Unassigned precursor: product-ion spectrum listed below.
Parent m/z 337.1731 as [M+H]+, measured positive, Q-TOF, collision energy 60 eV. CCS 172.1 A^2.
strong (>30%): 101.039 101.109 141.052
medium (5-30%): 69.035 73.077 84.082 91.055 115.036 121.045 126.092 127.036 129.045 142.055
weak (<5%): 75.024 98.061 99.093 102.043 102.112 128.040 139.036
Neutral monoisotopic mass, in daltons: 336.1649. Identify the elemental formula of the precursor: C18H23F2N2O2+. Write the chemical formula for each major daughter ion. 141.052 C8H7F2+; 127.036 C7H5F2+; 101.109 C5H13N2+. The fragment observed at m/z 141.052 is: C8H7F2+. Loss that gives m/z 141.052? C10H16N2O2. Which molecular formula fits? C18H22F2N2O2. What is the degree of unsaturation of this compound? 8. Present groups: amide; benzene ring; aryl fluoride. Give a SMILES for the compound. C1CCN(C(=O)C2CC2)CCN1C(=O)CCc1cccc(F)c1F. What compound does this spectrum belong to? 1-(4-cyclopropanecarbonyl-1,4-diazepan-1-yl)-3-(2,3-difluorophenyl)propan-1-one.
